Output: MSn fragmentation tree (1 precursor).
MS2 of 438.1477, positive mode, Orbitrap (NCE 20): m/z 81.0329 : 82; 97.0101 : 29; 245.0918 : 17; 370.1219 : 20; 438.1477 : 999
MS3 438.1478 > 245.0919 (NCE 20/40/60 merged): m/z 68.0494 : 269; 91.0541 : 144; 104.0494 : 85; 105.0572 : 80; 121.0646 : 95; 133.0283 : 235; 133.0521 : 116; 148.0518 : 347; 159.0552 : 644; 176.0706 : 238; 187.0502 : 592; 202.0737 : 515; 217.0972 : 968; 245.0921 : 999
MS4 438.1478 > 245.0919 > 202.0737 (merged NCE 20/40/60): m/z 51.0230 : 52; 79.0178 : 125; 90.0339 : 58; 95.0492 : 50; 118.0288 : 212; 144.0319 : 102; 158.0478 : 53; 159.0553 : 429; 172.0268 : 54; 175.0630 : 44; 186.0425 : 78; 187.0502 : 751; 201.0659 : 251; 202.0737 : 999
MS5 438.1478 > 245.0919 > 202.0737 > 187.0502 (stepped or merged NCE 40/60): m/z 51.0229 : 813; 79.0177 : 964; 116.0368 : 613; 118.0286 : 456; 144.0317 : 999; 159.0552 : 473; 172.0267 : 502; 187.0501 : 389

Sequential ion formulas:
C23H24N3O4S+ -(C10H11NOS)-> C13H13N2O3+ -(C2H3O)-> C11H10N2O2+ -(CH3)-> C10H7N2O2+
In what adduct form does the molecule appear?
[M+H]+
Which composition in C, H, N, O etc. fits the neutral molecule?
C23H23N3O4S
Which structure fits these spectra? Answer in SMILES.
COc1ccc(OC)c(-c2cc(C(=O)N(Cc3ccsc3)Cc3ccco3)n(C)n2)c1
